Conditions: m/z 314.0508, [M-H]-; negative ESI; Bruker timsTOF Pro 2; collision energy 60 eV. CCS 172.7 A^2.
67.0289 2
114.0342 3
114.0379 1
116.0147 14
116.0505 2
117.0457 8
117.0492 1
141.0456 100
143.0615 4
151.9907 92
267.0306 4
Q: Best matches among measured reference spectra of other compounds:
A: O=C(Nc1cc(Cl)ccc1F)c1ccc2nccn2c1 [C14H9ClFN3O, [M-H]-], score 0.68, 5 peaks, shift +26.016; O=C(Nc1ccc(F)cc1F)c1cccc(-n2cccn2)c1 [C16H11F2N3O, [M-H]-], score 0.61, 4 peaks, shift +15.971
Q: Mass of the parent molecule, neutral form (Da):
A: 315.0575
Q: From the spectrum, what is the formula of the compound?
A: C16H11ClFN3O
Q: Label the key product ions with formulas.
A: 151.9907 C7H3ClNO-, 143.0615 C9H7N2-, 141.0456 C9H5N2-, 116.0147 C7H2NO-
Q: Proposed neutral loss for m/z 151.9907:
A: C9H7FN2
Q: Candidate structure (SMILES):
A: O=C(Nc1ccc(Cl)cc1F)c1ccc(-n2cccn2)cc1
